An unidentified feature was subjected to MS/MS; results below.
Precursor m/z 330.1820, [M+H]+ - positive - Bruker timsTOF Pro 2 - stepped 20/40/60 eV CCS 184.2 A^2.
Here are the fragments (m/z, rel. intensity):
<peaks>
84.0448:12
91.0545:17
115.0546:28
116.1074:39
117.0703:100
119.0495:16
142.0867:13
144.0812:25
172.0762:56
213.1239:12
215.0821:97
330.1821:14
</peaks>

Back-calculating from [M+H]+, 330.1820 - 1.0073 yields a neutral mass of 329.1747 Da.
Within 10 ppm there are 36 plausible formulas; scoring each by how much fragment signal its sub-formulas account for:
C18H23N3O3 +2.4 ppm, 100%
C11H20FN9O2 +7.1 ppm, 84%
C23H23NO -9.8 ppm, 71%
Scoring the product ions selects C18H23N3O3 (mass error +2.4 ppm, RDBE 9).
Main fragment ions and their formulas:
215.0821 C12H11N2O2+, loss of C6H13NO
172.0762 C11H10NO+, loss of C7H14N2O2
144.0812 C10H10N+, loss of C8H14N2O3
116.1074 C6H14NO+, loss of C12H10N2O2
91.0545 C7H7+, loss of C11H17N3O3
Here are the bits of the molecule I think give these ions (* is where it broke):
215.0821 *C(=O)NCc1coc(-c2ccc(C)cc2)n1
172.0762 *Cc1coc(-c2ccc(C)cc2)n1
116.1074 *N1CC(C)OC(C)C1
91.0545 *c1ccc(C)cc1
The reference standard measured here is 2,6-dimethyl-N-{[2-(4-methylphenyl)-1,3-oxazol-4-yl]methyl}morpholine-4-carboxamide, C18H23N3O3, Cc1ccc(-c2nc(CNC(=O)N3CC(C)OC(C)C3)co2)cc1.
